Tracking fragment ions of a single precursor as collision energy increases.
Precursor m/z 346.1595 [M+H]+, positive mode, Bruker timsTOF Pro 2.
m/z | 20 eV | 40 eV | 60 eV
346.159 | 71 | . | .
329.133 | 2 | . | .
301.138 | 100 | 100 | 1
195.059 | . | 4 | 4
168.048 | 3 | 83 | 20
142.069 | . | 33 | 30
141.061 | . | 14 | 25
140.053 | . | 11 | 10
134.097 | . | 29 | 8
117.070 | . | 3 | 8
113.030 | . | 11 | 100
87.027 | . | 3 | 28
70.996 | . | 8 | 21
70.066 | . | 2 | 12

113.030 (C5H7NS+) becomes the base peak at high energy, while 301.138 (C17H21N2OS+) holds that role at low energy.
Fragments: 301.138 C17H21N2OS+, 168.048 C8H10NOS+, 142.069 C7H12NS+, 141.061 C7H11NS+, 140.053 C7H10NS+, 134.097 C9H12N+, 113.030 C5H7NS+, 70.066 C4H8N+
Formula: C18H23N3O2S
Smiles: CCCc1nc(C)c(C(=O)NC(C(N)=O)C(C)c2ccccc2)s1
